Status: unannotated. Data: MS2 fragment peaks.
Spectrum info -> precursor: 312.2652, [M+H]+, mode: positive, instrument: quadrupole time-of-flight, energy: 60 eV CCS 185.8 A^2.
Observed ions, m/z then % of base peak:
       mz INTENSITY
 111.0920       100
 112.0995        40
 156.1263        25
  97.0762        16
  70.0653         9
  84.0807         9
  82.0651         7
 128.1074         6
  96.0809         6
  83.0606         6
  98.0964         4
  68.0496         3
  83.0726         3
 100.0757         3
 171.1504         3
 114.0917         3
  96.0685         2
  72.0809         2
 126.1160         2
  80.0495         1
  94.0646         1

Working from [M+H]+: M = 312.2652 - 1.0073 = 311.2579 Da.
For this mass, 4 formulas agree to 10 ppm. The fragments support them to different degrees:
C17H33N3O2 +2.1 ppm, 97%
C10H30FN9O +7.0 ppm, 2%
C12H31F2N7 -9.6 ppm, 2%
C15H32F3N3 +9.9 ppm, 1%
Scoring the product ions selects C17H33N3O2 (mass error +2.1 ppm, RDBE 3).
Subformula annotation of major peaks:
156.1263 C8H16N2O+, loss of C9H18NO
128.1074 C7H14NO+, loss of C10H20N2O
112.0995 C6H12N2+, loss of C11H22NO2
111.0920 C6H11N2+, loss of C11H23NO2
97.0762 C5H9N2+, loss of C12H25NO2
96.0809 C6H10N+, loss of C11H24N2O2
84.0807 C5H10N+, loss of C12H24N2O2
82.0651 C5H8N+, loss of C12H26N2O2
70.0653 C4H8N+, loss of C13H26N2O2
Solution: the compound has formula C17H33N3O2 and SMILES COCCN1CCN(CCC(=O)NC2CCCCC2)CC1C.
